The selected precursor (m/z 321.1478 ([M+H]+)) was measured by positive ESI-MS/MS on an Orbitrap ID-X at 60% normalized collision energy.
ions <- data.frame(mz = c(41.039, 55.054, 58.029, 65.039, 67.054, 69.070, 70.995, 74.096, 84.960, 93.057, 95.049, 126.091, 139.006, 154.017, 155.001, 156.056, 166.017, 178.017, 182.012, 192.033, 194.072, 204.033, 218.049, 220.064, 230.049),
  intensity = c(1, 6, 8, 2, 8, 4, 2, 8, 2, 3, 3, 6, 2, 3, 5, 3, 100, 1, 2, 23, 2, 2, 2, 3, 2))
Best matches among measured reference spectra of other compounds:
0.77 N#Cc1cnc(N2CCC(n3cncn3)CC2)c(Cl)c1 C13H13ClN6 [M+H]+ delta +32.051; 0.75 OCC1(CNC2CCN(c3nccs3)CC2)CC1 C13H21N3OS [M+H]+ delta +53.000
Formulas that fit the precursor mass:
C9H20F4N6S (-0.3 ppm), C16H21ClN4O (+0.4 ppm), C15H21N4O2P (+1.0 ppm), C21H20O3 (-2.3 ppm); 21 CHNOPSFCl formulas within 5 ppm
What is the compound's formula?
C16H21ClN4O
Anyone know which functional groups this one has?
amide, nitrile, pyridine, piperidine, aryl chloride
Give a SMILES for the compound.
CC(C)N(C)C(=O)C1CCN(c2ncc(C#N)cc2Cl)CC1
